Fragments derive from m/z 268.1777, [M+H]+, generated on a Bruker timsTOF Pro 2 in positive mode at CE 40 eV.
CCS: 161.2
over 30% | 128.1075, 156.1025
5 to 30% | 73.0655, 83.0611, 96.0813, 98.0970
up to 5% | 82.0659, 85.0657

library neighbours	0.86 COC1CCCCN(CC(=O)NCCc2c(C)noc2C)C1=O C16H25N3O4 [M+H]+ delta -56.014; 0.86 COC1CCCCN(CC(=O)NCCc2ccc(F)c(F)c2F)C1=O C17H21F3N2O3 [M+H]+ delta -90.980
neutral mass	267.1695
candidate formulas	C9H22FN5O3 (-0.9 ppm), C12H21N5O2 (+3.4 ppm), C11H26ClN3O2 (-3.5 ppm), C7H22ClN9 (+6.6 ppm); 7 CHNOPSFCl formulas within 10 ppm
formula	C12H21N5O2
smiles	COC(=O)C(C)N(Cc1nnnn1C(C)C)C1CC1
name	methyl 2-[cyclopropyl({[1-(propan-2-yl)-1H-1,2,3,4-tetrazol-5-yl]methyl})amino]propanoate
